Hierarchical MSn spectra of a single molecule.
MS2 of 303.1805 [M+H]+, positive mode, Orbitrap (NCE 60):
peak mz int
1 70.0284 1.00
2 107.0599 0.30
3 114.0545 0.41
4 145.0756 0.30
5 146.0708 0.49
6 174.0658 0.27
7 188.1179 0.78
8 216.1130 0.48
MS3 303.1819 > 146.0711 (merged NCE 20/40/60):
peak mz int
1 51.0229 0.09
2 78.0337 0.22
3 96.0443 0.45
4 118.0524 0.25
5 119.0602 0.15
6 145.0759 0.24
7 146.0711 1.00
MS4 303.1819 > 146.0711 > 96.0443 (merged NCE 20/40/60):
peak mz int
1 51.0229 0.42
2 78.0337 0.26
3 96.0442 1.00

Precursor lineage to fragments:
C16H23N4O2+ -(C8H15NO2)-> C8H8N3+
1. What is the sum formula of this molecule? C16H22N4O2
2. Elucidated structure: O=C(N1CCOCC1)N1CCC2CN(c3ccccn3)CC21
